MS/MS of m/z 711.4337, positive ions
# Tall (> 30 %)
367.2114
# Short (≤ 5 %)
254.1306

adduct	[2M+Na]+
formula	C19H28N4O2
smiles	CCN1CCOCC1C(=O)NCCc1nc2ccccc2n1C(C)C
instrument	Bruker timsTOF Pro 2
collision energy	stepped 20/40/60 eV
ccs	259.5
